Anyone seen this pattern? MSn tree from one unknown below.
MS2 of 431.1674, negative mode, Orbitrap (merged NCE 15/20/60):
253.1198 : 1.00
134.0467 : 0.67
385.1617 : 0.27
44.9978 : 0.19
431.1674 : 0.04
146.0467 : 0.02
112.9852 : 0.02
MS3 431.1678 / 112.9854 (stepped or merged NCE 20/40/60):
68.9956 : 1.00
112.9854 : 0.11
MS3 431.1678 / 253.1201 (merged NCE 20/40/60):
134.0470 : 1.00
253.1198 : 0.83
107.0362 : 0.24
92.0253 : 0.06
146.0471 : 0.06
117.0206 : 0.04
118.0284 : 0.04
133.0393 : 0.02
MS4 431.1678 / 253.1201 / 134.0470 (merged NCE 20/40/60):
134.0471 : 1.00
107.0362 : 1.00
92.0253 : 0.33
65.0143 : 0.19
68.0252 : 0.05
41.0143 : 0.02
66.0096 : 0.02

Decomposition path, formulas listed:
C19H23N6O6-, minus C6H10O6 gives C13H13N6-, minus C8H9N gives C5H4N5-
Question: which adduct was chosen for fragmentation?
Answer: [M+HCOO]-
Question: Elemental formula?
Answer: C18H22N6O4
Question: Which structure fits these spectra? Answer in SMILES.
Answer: Nc1ccc(CCNc2ncnc3c2ncn3C2OC(CO)C(O)C2O)cc1
Question: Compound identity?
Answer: APNEA
